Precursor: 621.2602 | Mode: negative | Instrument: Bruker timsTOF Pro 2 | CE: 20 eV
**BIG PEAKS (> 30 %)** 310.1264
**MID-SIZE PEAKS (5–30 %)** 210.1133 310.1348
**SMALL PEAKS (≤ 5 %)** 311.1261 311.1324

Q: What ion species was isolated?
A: [2M-H]-
Q: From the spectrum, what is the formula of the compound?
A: C13H20F3NO4
Q: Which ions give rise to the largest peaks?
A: 210.1133 C11H16NO3-
Q: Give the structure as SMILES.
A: O=C(O)CCC1CCCCN1C(=O)CCOCC(F)(F)F
Q: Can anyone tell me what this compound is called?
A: 3-{1-[3-(2,2,2-trifluoroethoxy)propanoyl]piperidin-2-yl}propanoic acid
